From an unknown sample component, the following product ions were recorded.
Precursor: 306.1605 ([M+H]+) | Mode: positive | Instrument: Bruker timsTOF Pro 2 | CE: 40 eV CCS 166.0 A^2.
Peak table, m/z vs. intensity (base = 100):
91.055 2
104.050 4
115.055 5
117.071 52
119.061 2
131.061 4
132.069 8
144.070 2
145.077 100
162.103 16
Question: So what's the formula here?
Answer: C19H19N3O
Question: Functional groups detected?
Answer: amide, benzene ring, pyridine
Question: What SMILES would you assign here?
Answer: O=C(NCCc1c[nH]c2ncccc12)C1CCc2ccccc21
